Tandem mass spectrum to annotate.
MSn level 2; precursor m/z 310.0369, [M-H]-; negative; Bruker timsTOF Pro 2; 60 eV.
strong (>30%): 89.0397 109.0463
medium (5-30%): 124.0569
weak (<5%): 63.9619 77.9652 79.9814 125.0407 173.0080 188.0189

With [M-H]- as the ion type, we get M = 310.0369 + 1.0073 = 311.0442.
formula_candidates=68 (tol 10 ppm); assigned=C11H12F3NO4S; error=+0.8 ppm; rdbe=5
Identify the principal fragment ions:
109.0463 C7H6F-, loss of C4H5F2NO4S
89.0397 C7H5-, loss of C4H6F3NO4S
What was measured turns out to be C(C(F)F)C(NS(=O)(=O)c1ccc(C)c(F)c1)C(=O)O, i.e. C11H12F3NO4S.
